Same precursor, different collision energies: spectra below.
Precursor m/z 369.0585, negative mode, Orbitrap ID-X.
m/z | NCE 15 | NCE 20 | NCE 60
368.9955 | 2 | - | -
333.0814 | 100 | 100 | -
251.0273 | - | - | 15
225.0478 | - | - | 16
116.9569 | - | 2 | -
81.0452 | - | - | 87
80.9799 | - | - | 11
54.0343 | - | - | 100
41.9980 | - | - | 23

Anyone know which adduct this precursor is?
[M+Cl]-
Provide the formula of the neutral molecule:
C18H14N4OS
Structure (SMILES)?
Cn1nccc1C(=O)Nc1ccc(-c2nc3ccccc3s2)cc1
